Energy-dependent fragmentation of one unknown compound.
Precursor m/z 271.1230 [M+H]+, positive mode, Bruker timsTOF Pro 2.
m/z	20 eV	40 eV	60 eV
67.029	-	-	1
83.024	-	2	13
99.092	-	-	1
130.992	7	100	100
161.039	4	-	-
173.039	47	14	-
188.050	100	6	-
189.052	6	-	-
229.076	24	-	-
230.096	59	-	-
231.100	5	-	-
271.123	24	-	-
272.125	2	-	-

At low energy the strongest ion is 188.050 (C6H10N3O2S+), but at high energy 130.992 (C3H3N2O2S+) outgrows it.
Key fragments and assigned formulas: 230.096 C9H16N3O2S+; 229.076 C8H13N4O2S+; 188.050 C6H10N3O2S+; 173.039 C6H9N2O2S+; 130.992 C3H3N2O2S+. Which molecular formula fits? C11H18N4O2S. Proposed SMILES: CCN(CCC#N)S(=O)(=O)c1cnn(C(C)C)c1.
